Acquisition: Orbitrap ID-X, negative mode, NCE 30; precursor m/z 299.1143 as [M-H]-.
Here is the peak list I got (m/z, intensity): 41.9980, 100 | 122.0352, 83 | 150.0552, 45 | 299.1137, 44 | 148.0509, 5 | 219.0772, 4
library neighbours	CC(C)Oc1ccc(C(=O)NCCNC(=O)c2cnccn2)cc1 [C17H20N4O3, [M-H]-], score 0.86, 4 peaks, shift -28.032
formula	C15H16N4O3
precursor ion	C15H15N4O3-
fragments	219.0772 C11H11N2O3-; 150.0552 C8H8NO2-; 148.0509 C7H6N3O-; 122.0352 C5H4N3O-; 41.9980 CNO-
rdbe	10
smiles	n1ccncc1C(=O)NCCNC(=O)c1cccc(OC)c1
